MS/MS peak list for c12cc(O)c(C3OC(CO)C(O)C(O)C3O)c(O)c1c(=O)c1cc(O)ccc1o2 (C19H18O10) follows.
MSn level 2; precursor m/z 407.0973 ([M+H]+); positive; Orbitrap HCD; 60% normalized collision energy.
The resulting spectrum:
DOMINANT (>30%):
241.0509 257.0459 283.0620
INTERMEDIATE (5-30%):
213.0558 229.0512 244.0380 245.0459 255.0666 258.0535 269.0461 279.0671 281.0466 287.0570 295.0623 323.0572
MINOR (<5%):
247.0251 283.0257 297.0779 307.0618 335.0569
